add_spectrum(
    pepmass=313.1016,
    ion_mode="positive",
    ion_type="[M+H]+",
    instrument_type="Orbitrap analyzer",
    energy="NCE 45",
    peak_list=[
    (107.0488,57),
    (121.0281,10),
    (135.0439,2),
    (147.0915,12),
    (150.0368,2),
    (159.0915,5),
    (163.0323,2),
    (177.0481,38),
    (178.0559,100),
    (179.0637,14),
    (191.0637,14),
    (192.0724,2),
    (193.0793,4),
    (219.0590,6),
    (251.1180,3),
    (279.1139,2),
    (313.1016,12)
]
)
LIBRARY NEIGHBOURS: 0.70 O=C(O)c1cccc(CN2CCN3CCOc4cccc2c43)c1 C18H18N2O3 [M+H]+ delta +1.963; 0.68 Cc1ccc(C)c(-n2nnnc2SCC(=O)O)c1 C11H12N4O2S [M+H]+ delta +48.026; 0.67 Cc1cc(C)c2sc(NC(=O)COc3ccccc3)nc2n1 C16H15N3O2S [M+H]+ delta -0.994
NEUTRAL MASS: 312.0932
FORMULA: C17H16N2O2S
FRAGMENTS: 191.0637 C10H11N2S+; 179.0637 C9H11N2S+; 178.0559 C9H10N2S+; 177.0481 C9H9N2S+; 107.0488 C7H7O+
SMILES: Cc1cc2nc(SCC(=O)c3ccc(O)cc3)[nH]c2cc1C
